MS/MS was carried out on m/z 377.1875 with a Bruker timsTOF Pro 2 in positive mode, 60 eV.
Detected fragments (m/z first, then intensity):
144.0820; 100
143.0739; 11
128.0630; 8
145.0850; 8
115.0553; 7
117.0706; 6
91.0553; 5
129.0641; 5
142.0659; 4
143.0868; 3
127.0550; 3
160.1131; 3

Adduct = [M+H]+
Formula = C23H24N2O3
Smiles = c1ccc(C)c2c(CC(=O)N3CCC(C(=O)O)(c4ccccc4)CC3)c[nH]c12
